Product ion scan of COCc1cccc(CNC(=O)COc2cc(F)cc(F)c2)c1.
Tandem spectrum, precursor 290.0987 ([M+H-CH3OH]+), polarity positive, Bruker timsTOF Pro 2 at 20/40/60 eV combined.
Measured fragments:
91.0544 : 100%
120.0812 : 30%
143.0311 : 22%
196.0688 : 11%
197.0759 : 14%
201.0516 : 13%
225.0704 : 13%
231.0614 : 10%
233.0776 : 20%
245.0779 : 39%
273.0728 : 25%
290.0992 : 19%
